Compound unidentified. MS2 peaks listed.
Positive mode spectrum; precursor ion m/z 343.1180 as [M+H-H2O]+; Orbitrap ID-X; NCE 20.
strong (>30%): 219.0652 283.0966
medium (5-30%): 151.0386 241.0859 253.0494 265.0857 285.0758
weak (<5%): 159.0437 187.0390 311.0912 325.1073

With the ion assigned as [M+H-H2O]+, the free molecule has mass 343.1180 + 17.0033 = 360.1213.
50 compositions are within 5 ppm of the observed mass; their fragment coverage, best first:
C19H20O7 +1.1 ppm, 100%
C14H21ClN4O5 +3.4 ppm, 98%
C13H21N4O6P +3.9 ppm, 97%
C10H22FN4O7P +0.8 ppm, 93%
C17H22F2O4S +1.7 ppm, 92%
Parsimony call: C19H20O7 (+1.1 ppm, RDBE 10) beats C14H21ClN4O5, which covers the fragments equally but needs more heteroatom kinds.
Product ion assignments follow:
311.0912 C18H15O5+, loss of methanol (CH4O)
285.0758 C16H13O5+, loss of C3H6O
283.0966 C17H15O4+, loss of C2H4O2
265.0857 C17H13O3+, loss of C2H6O3
253.0494 C15H9O4+, loss of C4H10O2
241.0859 C15H13O3+, loss of C4H6O3
219.0652 C12H11O4+, loss of C7H8O2
151.0386 C8H7O3+, loss of C11H12O3
Bond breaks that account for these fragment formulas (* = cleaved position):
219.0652 *C=CC(O)C1(*)Oc2cc(C)cc(O)c2C1=O
151.0386 *Oc1cc(C)cc(O)c1C(*)=O
Structure: COC(=O)C1C(CC(C)=O)C=CC(O)C12Oc1cc(C)cc(O)c1C2=O (C19H20O7).
Which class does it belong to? Organoheterocyclic compounds > Benzofurans
